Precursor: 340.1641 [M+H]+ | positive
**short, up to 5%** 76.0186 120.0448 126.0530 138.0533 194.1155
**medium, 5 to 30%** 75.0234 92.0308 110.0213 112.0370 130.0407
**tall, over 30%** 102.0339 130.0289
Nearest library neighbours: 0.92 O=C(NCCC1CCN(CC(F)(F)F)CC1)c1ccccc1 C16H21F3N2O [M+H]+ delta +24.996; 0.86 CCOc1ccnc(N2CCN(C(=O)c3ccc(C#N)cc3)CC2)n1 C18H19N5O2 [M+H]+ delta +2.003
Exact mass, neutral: 339.1558
Molecular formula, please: C17H20F3N3O
Annotate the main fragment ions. 130.0289 C8H4NO+, 102.0339 C7H4N+, 92.0308 C3H4F2N+
Top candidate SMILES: c1(C#N)cccc(C(=O)NCCC2CCN(CC(F)(F)F)CC2)c1
Instrument: Bruker timsTOF Pro 2
Collision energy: 60 eV
CCS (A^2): 176.7
